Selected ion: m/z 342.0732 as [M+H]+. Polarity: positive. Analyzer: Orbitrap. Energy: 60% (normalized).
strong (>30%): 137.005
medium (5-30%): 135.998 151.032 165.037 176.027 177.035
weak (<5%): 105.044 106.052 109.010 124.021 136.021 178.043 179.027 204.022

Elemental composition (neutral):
C17H15N3OS2
Functional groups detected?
amide; thioether; benzene ring; pyridine; thiazole
Proposed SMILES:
CCSc1ccc(C(=O)Nc2nc(-c3cccnc3)cs2)cc1
